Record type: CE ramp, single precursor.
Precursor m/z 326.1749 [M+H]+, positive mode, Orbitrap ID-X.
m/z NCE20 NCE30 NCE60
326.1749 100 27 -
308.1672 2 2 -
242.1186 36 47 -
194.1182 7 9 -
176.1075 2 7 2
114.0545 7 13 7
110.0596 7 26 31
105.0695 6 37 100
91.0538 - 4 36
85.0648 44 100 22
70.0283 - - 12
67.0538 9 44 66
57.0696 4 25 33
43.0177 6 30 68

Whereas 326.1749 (C20H24NO3+) is the most intense fragment under gentle conditions, 105.0695 (C8H9+) prevails under harsh ones.
Fragments: 242.1186 C15H16NO2+; 110.0596 C6H8NO+; 105.0695 C8H9+; 91.0538 C7H7+; 85.0648 C5H9O+; 70.0283 C3H4NO+; 67.0538 C5H7+; 57.0696 C4H9+
Formula: C20H23NO3
Name: N-[4-(oxolan-2-ylmethoxy)phenyl]-3-phenylpropanamide
Smiles: c1(OCC2CCCO2)ccc(NC(=O)CCc2ccccc2)cc1
